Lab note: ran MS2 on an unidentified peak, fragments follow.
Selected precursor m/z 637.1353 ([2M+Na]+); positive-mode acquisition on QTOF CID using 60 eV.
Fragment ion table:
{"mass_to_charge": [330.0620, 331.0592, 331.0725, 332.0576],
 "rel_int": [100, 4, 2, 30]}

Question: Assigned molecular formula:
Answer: C14H14ClN3O3
Question: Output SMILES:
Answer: Cn1ccc(NC(=O)Cc2cc(Cl)c3c(c2)OCCO3)n1
